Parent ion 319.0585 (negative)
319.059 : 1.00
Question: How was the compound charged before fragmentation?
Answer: [M-H]-
Question: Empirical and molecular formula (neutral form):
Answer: C17H11F3O3
Question: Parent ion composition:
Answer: C17H10F3O3-
Question: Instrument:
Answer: Orbitrap ID-X
Question: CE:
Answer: NCE 20%
